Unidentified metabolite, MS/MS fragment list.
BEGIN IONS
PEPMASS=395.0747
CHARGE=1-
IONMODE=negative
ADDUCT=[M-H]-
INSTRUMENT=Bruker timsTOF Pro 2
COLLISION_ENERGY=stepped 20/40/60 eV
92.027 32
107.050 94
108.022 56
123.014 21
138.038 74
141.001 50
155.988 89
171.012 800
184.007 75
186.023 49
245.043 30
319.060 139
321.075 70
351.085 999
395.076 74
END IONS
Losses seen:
CO2 (carbon dioxide) to 351.085
What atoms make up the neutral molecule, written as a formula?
C17H20N2O5S2
Structure, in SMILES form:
COc1ccc(S(=O)(=O)N2CCN(Cc3ccsc3C(=O)O)CC2)cc1
What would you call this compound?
3-{[4-(4-methoxybenzenesulfonyl)piperazin-1-yl]methyl}thiophene-2-carboxylic acid
